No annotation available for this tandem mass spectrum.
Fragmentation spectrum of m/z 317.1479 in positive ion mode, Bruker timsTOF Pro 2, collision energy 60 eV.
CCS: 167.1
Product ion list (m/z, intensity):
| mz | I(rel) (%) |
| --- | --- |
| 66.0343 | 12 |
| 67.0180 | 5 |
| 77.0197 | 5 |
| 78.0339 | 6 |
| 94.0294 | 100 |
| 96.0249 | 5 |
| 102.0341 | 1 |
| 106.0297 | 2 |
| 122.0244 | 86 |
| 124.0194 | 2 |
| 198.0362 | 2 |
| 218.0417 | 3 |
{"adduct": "[M+H]+", "neutral_mass": "316.1399", "formula": "C15H19F3N2O2", "rdbe": "6", "smiles": "CCC1(CNC(=O)c2cccnc2OC(C)C(F)(F)F)CC1"}
